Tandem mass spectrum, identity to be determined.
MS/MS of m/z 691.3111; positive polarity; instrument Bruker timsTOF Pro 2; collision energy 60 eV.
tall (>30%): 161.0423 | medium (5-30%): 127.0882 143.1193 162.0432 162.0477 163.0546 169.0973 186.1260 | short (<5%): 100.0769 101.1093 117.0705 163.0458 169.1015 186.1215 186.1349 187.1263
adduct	[2M+H]+
precursor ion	C36H47N6O4S2+
formula	C18H23N3O2S
rdbe	9
smiles	CC(=O)N1CCCN(C(=O)NC(C)c2csc3ccccc23)CC1
